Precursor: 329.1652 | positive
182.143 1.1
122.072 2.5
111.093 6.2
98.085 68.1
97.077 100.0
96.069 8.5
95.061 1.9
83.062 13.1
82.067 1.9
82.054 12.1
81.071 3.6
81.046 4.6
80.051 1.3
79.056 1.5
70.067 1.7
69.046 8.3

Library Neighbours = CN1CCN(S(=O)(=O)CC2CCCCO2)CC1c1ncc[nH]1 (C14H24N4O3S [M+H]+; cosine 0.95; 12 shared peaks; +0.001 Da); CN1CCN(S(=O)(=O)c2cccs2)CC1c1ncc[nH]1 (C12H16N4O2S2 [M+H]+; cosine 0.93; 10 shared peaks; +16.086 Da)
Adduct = [M+H]+
Candidate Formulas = C14H24N4O3S (+3.1 ppm), C12H26F2N4S2 (+3.7 ppm), C15H17FN8 (+5.8 ppm), C14H27ClF2N2S (+8.4 ppm); 41 CHNOPSFCl formulas within 10 ppm
Formula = C14H24N4O3S
Precursor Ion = C14H25N4O3S+
Fragments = 98.085 C5H10N2+; 97.077 C5H9N2+; 96.069 C5H8N2+; 83.062 C4H7N2+; 82.054 C4H6N2+
Rdbe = 5
Smiles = CN1CCN(S(=O)(=O)CCC2CCCO2)CC1c1ncc[nH]1
Instrument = Bruker timsTOF Pro 2
Collision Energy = 60 eV
Ccs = 174.3
